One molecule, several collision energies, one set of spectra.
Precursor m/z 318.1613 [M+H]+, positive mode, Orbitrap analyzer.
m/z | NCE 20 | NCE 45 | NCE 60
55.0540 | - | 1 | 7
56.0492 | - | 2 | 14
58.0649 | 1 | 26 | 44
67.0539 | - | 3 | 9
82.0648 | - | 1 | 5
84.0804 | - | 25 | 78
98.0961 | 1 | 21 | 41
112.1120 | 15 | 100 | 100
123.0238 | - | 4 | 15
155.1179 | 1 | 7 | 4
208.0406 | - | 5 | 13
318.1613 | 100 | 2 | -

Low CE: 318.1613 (C17H21FN3O2+) most intense. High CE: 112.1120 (C7H14N+) most intense.
Question: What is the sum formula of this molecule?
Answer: C17H20FN3O2
Question: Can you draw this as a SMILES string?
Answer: CCN1CCCC1CNC(=O)c1cc(-c2ccccc2F)on1
